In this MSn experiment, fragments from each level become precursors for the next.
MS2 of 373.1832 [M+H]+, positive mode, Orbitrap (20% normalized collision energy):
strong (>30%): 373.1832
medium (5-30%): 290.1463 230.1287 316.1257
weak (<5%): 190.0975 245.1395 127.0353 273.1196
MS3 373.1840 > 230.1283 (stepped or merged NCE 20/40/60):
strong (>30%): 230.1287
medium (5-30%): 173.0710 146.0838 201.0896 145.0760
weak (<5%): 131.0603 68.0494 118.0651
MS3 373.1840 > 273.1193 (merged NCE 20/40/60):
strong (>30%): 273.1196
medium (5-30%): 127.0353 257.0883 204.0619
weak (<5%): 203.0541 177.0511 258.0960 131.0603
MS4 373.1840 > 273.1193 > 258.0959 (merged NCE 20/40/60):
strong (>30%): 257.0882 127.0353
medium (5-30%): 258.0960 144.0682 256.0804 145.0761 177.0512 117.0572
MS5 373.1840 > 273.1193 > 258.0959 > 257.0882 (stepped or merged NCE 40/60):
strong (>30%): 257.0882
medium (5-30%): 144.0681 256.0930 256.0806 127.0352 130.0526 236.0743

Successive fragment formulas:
C20H23F2N4O+ -(C7H7F2N)-> C13H16N3O+
C20H23F2N4O+ -(C4H8N2O)-> C16H15F2N2+ -(CH3)-> C15H12F2N2+ -(H)-> C15H11F2N2+
Which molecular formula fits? C20H22F2N4O
Give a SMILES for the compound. O=C(NC1CC1)c1ccc(N2CCC(NCc3ccc(F)c(F)c3)C2)nc1
Molecule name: N-CYCLOPROPYL-6-(3-{[(3,4-DIFLUOROPHENYL)METHYL]AMINO}PYRROLIDIN-1-YL)PYRIDINE-3-CARBOXAMIDE
